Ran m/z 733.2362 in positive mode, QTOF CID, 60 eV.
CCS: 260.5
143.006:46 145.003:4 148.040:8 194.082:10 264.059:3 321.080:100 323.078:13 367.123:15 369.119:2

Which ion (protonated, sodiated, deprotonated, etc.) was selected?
[2M+H]+
What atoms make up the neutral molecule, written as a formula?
C18H20ClFN2O3
Label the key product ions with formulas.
321.080 C16H15ClFN2O2+; 148.040 C8H6NO2+; 143.006 C7H5ClF+
Give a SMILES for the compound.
CCOC(=O)c1[nH]c(C)c(C(=O)N(C)Cc2c(F)cccc2Cl)c1C
Best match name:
ethyl 4-{[(2-chloro-6-fluorophenyl)methyl](methyl)carbamoyl}-3,5-dimethyl-1H-pyrrole-2-carboxylate
